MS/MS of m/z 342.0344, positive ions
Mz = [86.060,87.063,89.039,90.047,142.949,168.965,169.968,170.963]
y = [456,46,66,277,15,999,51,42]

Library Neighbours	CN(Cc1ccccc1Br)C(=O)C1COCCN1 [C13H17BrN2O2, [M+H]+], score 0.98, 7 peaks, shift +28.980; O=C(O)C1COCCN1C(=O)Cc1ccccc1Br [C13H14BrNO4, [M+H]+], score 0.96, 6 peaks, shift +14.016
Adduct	[M+H]+
Neutral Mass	341.0263
Formula	C14H16BrNO4
Precursor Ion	C14H17BrNO4+
Smiles	O=C(O)CC1COCCN1C(=O)Cc1ccc(Br)cc1
Instrument	Bruker timsTOF Pro 2
Collision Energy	60 eV
Ccs	168.8
